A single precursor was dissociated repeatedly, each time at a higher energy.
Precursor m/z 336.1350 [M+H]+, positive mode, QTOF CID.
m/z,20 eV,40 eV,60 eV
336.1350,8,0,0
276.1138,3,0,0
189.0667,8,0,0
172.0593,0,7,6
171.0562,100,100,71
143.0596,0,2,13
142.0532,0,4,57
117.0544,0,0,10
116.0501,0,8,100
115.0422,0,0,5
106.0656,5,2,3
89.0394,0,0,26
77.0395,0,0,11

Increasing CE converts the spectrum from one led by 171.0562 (C10H7N2O+) to one led by 116.0501 (C8H6N+).
FRAGMENTS	171.0562 C10H7N2O+, 142.0532 C9H6N2+, 116.0501 C8H6N+, 89.0394 C7H5+, 77.0395 C6H5+
FORMULA	C19H17N3O3
SMILES	O=C(O)CCc1ccc(NC(=O)c2ccn(-c3ccccc3)n2)cc1
